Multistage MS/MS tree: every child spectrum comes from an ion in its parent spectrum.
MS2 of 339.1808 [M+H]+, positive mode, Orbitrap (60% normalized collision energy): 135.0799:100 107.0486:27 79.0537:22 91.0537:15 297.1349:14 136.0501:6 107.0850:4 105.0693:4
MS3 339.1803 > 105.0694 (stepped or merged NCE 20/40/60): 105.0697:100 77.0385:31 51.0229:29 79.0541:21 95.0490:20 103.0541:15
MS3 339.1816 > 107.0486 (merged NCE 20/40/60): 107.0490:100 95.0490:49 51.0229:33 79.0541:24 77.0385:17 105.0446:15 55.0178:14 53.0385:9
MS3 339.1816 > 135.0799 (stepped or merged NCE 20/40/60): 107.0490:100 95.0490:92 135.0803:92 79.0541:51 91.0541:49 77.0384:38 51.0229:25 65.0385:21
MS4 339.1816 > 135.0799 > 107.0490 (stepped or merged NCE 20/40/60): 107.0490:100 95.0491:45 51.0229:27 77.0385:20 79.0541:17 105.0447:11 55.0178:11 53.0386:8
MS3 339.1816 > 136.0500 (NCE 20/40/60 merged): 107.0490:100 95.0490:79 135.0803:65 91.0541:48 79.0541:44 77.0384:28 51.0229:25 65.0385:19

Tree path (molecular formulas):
C19H23N4O2+ -(C11H14N4O2)-> C8H9+
C19H23N4O2+ -(C12H16N4O)-> C7H7O+
C19H23N4O2+ -(C10H12N4O)-> C9H11O+ -(C2H4)-> C7H7O+
Formula	C19H22N4O2
Name	2-{[(3-ETHOXYPHENYL)METHYL]AMINO}-4-(PROPAN-2-YL)-3H,4H-PYRIDO[3,4-B]PYRAZIN-3-ONE
Smiles	CCOc1cccc(CNc2nc3ccncc3n(C(C)C)c2=O)c1
